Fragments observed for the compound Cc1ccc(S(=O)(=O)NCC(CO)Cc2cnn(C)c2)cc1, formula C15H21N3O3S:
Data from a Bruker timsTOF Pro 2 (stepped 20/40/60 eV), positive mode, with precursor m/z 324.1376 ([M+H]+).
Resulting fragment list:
5-30%	121.076 123.092 135.092 155.016 306.127
>30%	91.055 95.061 324.138
